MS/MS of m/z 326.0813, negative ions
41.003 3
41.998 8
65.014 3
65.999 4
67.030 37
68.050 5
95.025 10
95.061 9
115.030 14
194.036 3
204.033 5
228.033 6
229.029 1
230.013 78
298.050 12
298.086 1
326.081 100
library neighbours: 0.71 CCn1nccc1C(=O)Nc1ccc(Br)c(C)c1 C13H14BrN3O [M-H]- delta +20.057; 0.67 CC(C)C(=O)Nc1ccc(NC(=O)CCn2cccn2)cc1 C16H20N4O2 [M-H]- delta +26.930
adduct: [M-H]-
formula: C16H14ClN5O
fragments: 298.050 C14H9ClN5O-, 230.013 C11H5ClN3O-, 67.030 C3H3N2-
neutral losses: C2H4 (ethylene) to 298.050
smiles: CCn1ccc(C(=O)Nc2cnc(-c3cccc(Cl)c3)nc2)n1
instrument: Orbitrap ID-X, MSn scans merged into one pseudo-MS2
collision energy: stepped or merged NCE 20/40/45/60
